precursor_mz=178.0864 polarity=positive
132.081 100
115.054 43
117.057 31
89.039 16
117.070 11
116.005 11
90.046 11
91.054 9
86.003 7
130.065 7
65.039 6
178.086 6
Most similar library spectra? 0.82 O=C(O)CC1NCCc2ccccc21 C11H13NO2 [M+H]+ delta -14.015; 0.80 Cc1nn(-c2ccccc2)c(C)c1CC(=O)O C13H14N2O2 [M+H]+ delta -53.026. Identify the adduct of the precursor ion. [M+H]+. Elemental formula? C10H11NO2. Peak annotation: 132.081 C9H10N+, 117.070 C9H9+, 117.057 C8H7N+, 115.054 C9H7+, 89.039 C7H5+. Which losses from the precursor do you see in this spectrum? CH2O2 (formic acid (or H2O + CO)) to 132.081. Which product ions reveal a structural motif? 91.054 = benzyl/tropylium. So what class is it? Carboxylic acids and derivatives. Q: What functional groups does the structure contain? carboxylic acid, primary amine, benzene ring. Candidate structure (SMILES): NC1(C(=O)O)Cc2ccccc2C1. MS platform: Orbitrap ID-X, MSn scans merged into one pseudo-MS2. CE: merged NCE 20/30/40/60.
